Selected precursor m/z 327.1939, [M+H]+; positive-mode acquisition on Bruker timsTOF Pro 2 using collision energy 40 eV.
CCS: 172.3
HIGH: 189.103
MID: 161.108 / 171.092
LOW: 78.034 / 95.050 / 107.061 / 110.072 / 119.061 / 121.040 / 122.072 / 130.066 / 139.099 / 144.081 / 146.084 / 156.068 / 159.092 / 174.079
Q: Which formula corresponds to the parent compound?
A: C17H22N6O
Q: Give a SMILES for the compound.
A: CC1CN(c2ccccn2)CC1C(=O)NCc1nncn1C1CC1
